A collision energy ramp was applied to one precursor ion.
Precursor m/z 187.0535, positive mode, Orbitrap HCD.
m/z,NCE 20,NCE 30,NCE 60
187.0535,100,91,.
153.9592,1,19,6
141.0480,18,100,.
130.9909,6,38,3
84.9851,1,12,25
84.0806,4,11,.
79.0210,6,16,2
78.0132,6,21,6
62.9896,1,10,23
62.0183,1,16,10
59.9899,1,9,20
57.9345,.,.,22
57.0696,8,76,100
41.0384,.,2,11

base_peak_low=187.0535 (C7H11N2O2S+); base_peak_high=57.0696 (C4H9+)
1. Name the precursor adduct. [M+H]+
2. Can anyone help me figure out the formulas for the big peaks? 141.0480 C6H9N2S+; 130.9909 C3H3N2O2S+; 84.9851 C2HN2S+; 57.0696 C4H9+; 41.0384 C3H5+
3. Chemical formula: C7H10N2O2S
4. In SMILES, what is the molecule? CC(C)(C)c1nnc(C(=O)O)s1
